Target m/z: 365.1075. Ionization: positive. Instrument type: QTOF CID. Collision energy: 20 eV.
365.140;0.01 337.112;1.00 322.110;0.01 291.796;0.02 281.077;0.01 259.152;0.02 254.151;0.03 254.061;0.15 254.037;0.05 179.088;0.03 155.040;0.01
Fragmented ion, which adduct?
[M+H-NH3]+
Formula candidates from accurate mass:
C14H22F2N3O5P (+0.7 ppm), C19H19N5O2S (+2.2 ppm), C15H27NO6S2 (-3.2 ppm), C18H23NO6S (+5.7 ppm), C18H18F3N3O3 (-8.5 ppm); 117 CHNOPSFCl formulas within 10 ppm
Predicted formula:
C19H19N5O2S
Which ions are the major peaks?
337.112 C18H17N4OS+
functional_groups:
amide, benzene ring, piperidine, thiophene
Tentative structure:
NC(=O)C1CCCCN1C(=O)c1nc(-c2cccs2)n(-c2ccccc2)n1
